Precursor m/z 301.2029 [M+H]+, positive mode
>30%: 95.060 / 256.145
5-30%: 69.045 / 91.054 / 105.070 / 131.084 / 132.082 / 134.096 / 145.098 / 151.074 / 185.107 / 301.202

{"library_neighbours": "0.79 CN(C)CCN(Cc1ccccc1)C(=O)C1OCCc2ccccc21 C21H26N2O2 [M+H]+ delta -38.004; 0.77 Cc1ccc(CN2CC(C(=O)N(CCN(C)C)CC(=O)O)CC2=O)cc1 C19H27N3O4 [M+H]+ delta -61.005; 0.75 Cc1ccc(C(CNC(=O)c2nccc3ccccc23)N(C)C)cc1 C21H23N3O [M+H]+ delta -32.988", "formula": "C17H24N4O", "precursor_ion": "C17H25N4O+", "rdbe": "8", "smiles": "Cc1ccc(C(CNC(=O)C(C)n2ccnc2)N(C)C)cc1", "instrument": "Bruker timsTOF Pro 2", "collision_energy": "20/40/60 eV combined", "ccs": "176.3"}
